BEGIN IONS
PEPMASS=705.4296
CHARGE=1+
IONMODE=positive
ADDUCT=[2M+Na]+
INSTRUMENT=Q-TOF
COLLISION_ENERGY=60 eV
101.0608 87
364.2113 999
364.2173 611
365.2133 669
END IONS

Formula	C19H27N5O
Fragments	364.2113 C19H27N5NaO+
